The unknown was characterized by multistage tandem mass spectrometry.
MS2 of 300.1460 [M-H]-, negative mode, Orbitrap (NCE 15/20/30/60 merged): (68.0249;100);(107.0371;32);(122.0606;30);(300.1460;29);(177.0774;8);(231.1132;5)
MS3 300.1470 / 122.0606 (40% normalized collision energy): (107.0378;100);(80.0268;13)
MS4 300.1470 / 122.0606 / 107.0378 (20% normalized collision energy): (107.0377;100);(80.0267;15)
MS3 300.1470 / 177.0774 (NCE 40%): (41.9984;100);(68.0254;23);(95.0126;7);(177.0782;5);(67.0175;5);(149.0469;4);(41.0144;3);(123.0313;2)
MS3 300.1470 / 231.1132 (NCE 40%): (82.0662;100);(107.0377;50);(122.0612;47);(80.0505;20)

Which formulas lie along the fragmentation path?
C15H18N5O2-, minus C8H10N4O gives C7H8NO-, minus CH3 gives C6H5NO-
C15H18N5O2-, minus C7H9NO gives C8H9N4O-
C15H18N5O2-, minus C2H3N3 gives C13H15N2O2-
1. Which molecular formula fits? C15H19N5O2
2. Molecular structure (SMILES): COc1cccc(NC(=O)N2CCCC2Cn2cncn2)c1
